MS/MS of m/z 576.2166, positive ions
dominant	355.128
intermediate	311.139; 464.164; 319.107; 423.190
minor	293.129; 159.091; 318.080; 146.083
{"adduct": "[M+H]+", "candidate_formulas": "C31H33N3O6S (+0.6 ppm), C28H31F6NO5 (-2.3 ppm), C17H31F2N9O11 (-3.1 ppm), C37H28F3NO2 (+3.7 ppm); 266 CHNOPSFCl formulas within 5 ppm", "formula": "C31H33N3O6S", "class": "Benzene and substituted derivatives / Benzenesulfonamides", "name": "zafirlukast", "smiles": "COc1cc(C(=O)NS(=O)(=O)c2ccccc2C)ccc1Cc1cn(C)c2ccc(NC(=O)OC3CCCC3)cc12", "instrument": "Orbitrap ID-X", "collision_energy": "NCE 20%"}
